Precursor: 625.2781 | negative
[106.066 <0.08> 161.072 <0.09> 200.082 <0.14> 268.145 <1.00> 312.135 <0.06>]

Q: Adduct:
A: [2M-H]-
Q: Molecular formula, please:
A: C17H19N3O3
Q: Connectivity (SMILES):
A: O=C(O)Cc1cccc(NC(=O)c2ccn(C3CCCC3)n2)c1
Q: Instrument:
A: Bruker timsTOF Pro 2
Q: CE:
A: 40 eV
Q: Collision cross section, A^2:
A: 243.0
